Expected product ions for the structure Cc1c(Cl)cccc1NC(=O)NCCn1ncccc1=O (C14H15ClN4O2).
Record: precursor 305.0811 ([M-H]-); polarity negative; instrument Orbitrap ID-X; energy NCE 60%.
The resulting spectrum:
41.0028|2.8 = C2HO-
41.9980|19.1 = CNO-
67.0183|3.4
95.0244|100.0
140.0264|34.2
